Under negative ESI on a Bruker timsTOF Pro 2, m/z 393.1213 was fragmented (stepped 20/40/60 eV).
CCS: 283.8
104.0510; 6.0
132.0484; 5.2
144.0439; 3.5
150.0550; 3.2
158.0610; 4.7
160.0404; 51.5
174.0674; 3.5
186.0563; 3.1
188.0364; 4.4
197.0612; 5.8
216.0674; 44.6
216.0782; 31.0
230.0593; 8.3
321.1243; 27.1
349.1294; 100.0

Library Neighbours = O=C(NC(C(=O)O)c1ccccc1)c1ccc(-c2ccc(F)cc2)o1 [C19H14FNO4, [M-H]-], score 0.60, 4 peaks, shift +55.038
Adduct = [M-H]-
Neutral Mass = 394.1277
Candidate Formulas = C13H18N10O3S (+0.4 ppm), C10H22ClF3N8OS (+2.0 ppm), C20H18N4O5 (+2.2 ppm), C11H28FN4O4PS2 (+3.1 ppm), C11H23ClF3N6O2P (+6.4 ppm); 163 CHNOPSFCl formulas within 10 ppm
Formula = C20H18N4O5
Neutral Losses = CO2 (carbon dioxide) to 349.1294
Smiles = c1(C(NC(=O)c2nnn(-c3ccc4c(c3)OCCO4)c2C)C(=O)O)ccccc1
